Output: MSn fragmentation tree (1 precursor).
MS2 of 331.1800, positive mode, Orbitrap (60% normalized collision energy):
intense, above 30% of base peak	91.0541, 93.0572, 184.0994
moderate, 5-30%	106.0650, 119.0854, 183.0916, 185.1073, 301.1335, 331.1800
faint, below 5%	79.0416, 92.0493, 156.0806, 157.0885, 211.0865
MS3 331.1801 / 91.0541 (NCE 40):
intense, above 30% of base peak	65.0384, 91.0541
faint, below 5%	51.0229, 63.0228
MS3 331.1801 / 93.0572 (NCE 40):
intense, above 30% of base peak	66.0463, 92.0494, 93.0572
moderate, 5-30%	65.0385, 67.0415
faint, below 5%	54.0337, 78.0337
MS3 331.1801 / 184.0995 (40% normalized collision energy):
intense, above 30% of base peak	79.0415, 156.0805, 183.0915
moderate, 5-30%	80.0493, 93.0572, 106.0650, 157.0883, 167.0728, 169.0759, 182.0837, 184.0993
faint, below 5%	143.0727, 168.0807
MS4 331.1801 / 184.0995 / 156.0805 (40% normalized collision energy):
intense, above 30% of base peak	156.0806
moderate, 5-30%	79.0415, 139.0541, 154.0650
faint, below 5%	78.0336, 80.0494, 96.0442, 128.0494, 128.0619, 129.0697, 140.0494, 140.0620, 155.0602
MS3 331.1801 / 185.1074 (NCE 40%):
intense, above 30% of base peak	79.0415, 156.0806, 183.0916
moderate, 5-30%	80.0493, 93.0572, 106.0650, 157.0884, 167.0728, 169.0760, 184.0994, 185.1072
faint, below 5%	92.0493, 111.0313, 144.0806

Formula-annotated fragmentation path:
C22H23N2O+, minus C15H16N2O gives C7H7+
C22H23N2O+, minus C16H16NO gives C6H7N+
C22H23N2O+, minus C10H11O gives C12H12N2+, minus CH2N gives C11H10N+
C22H23N2O+, minus C10H10O gives C12H13N2+
How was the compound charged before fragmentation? [M+H]+. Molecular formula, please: C22H22N2O. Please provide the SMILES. C(C)C(C(=O)Nc1ccc(Cc2ccncc2)cc1)c1ccccc1.
